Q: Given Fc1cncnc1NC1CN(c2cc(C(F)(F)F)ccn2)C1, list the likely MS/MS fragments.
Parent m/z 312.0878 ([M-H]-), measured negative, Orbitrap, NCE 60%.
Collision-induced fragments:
strong (>30%): 161.033 118.041 112.032 111.036
medium (5-30%): 185.033 138.047 134.022 97.021 65.014
weak (<5%): 92.025 91.030
